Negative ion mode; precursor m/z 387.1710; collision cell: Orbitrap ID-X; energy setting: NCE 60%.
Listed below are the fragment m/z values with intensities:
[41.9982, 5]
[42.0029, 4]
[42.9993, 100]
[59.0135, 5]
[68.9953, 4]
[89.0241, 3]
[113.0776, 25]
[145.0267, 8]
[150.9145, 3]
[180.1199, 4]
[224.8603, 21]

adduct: [M-H]-
formula: C17H24BF3N2O4
fragments: 113.0776 C5H10BO2-; 68.9953 CF3-; 41.9982 CNO-
groups: amide, benzene ring, trifluoromethyl
smiles: c1(C(F)(F)F)ccccc1C(=O)NC(C)(C)C(=O)NC(CC(C)C)B(O)O
